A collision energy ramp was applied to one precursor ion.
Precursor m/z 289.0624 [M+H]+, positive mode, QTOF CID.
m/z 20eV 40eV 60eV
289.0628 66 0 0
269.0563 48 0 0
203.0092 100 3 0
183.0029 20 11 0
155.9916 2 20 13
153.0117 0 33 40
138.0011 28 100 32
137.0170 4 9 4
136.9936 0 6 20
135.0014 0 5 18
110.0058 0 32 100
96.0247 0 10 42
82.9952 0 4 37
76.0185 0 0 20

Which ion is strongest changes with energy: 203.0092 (C7H5F2N2OS+) at the low end, 110.0058 (C5H4NS+) at the high end.
{"formula": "C12H11F3N2OS", "smiles": "N(C(=O)c1cccnc1SC(F)(F)F)C1CC=CC1", "name": "N-(cyclopent-3-en-1-yl)-2-[(trifluoromethyl)sulfanyl]pyridine-3-carboxamide"}
